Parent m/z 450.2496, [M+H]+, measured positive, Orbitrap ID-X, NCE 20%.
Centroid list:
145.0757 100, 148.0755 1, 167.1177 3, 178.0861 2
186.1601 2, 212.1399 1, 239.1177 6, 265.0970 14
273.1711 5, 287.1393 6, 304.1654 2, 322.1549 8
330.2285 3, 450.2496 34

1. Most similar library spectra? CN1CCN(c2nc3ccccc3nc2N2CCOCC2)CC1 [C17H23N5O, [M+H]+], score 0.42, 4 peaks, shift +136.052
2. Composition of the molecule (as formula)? C25H31N5O3
3. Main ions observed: 322.1549 C19H20N3O2+; 287.1393 C16H19N2O3+; 265.0970 C16H13N2O2+; 239.1177 C15H15N2O+; 167.1177 C9H15N2O+; 145.0757 C9H9N2+
4. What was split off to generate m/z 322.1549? C6H12N2O
5. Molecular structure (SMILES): Cc1ccc2nc(COc3ccccc3C(=O)NCCCN3CCCC(C(N)=O)C3)cn2c1
